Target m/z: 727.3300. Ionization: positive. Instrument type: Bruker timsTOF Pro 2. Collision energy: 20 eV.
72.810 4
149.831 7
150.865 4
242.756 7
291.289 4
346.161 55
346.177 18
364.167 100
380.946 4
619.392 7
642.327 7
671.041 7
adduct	[2M+H]+
neutral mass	363.1617
formula	C18H25N3O3S
